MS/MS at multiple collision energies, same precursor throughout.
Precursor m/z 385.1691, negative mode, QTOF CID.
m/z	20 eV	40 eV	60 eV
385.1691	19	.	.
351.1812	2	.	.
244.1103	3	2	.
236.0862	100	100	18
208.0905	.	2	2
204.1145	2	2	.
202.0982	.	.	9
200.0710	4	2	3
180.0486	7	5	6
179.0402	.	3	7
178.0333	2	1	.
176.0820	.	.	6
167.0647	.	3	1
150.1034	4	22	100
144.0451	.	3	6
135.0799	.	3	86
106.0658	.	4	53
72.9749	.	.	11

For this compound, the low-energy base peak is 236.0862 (C11H14N3OS-) and the high-energy base peak is 150.1034 (C8H12N3-).
ADDUCT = [M-H]-
FRAGMENTS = 236.0862 C11H14N3OS-; 150.1034 C8H12N3-; 106.0658 C7H8N-; 72.9749 C2HOS-
FORMULA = C20H26N4O2S
SMILES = Cc1ccc(NC(=O)CSC(C)C(=O)Nc2c3c(nn2C)CCCC3)cc1
NAME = N-(2-methyl-4,5,6,7-tetrahydro-2H-indazol-3-yl)-2-({[(4-methylphenyl)carbamoyl]methyl}sulfanyl)propanamide
